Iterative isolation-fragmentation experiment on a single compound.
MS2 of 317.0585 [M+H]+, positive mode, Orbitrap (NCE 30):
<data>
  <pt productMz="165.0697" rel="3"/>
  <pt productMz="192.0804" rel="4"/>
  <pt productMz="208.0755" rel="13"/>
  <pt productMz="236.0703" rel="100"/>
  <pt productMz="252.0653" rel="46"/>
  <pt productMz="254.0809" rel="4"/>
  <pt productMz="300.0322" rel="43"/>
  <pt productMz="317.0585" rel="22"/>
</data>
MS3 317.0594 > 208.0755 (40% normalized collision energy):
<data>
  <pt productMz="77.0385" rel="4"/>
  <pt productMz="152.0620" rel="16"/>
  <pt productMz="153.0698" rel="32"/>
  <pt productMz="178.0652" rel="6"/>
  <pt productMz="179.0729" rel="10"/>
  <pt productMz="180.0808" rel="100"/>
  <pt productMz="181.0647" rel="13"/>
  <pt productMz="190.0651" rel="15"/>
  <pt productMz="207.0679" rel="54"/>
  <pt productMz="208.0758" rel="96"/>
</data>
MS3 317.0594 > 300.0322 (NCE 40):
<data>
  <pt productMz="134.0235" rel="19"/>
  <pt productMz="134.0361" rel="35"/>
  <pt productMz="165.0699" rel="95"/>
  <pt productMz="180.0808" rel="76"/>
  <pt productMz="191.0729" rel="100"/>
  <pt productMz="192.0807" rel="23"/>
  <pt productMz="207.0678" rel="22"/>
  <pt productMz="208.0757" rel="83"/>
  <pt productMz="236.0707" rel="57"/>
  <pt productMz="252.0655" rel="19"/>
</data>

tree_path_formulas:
C15H13N2O4S+ -(CH3NO3S)-> C14H10NO+
C15H13N2O4S+ -(H3N)-> C15H10NO4S+
Question: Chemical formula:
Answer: C15H12N2O4S
Question: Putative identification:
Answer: 4-[(2-oxochromen-4-yl)amino]benzenesulfonamide
Question: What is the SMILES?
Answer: NS(=O)(=O)c1ccc(Nc2cc(=O)oc3ccccc23)cc1
